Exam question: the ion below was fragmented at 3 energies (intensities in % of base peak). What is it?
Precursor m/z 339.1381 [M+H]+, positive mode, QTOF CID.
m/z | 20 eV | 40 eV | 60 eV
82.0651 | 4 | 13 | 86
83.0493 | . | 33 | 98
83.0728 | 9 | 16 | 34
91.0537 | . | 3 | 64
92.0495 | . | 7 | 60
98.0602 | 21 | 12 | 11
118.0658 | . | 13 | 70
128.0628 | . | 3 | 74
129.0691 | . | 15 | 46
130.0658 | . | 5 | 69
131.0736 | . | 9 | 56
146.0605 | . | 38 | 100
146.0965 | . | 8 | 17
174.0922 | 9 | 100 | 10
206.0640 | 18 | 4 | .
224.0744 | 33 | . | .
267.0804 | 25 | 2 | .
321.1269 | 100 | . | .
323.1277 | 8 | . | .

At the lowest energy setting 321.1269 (C16H21N2O3S+) is the base peak; at the highest, 146.0605 (C9H8NO+) is.
FORMULA: C16H22N2O4S
SMILES: O=C(Nc1cccc(S(=O)(=O)N2CCCC(O)C2)c1)C1CCC1
